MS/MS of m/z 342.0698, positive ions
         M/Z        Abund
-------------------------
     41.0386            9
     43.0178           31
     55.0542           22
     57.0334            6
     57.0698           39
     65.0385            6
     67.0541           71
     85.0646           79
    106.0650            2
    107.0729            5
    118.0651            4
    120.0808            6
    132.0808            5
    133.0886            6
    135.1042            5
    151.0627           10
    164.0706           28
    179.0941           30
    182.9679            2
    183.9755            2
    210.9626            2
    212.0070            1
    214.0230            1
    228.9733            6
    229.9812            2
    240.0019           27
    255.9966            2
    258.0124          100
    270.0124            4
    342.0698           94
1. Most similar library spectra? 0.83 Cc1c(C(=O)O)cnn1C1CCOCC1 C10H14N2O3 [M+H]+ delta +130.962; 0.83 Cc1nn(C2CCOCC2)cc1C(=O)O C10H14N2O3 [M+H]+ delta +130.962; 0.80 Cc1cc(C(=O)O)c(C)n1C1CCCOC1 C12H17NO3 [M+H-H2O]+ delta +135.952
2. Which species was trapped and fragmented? [M+H]+
3. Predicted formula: C15H20BrNO3
4. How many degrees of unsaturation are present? 6
5. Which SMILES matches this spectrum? CCN(c1cc(Br)cc(C(=O)O)c1C)C1CCOCC1
6. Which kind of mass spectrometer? Orbitrap ID-X
7. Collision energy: stepped or merged NCE 20/30/60
